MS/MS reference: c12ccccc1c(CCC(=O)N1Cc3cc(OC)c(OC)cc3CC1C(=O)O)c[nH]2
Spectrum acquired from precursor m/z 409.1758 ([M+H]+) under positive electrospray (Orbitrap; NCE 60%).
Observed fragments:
130.0647 : 100 = C9H8N+, 146.0724 : 3 = C10H10O+, 151.0750 : 2 = C9H11O2+, 160.0753 : 7 = C10H10NO+, 161.0831 : 32 = C10H11NO+, 165.0907 : 5 = C10H13O2+,
177.0909 : 4 = C11H13O2+, 190.0859 : 11 = C11H12NO2+, 192.1014 : 46 = C11H14NO2+, 194.1172 : 3 = C11H16NO2+
